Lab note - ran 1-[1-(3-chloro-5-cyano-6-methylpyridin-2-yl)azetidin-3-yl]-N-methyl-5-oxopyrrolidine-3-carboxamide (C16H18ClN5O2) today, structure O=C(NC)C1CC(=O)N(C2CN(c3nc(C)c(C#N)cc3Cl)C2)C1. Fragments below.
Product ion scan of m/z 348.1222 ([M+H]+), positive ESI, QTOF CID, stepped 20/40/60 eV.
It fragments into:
Peak m/z	I(rel)
114.0562	0.09
123.9946	0.07
151.0066	0.20
153.0222	0.08
155.0805	0.15
170.0719	0.09
190.0184	0.07
191.0263	0.12
200.1064	0.07
206.0481	0.33
348.1228	1.00
CCS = 236.6
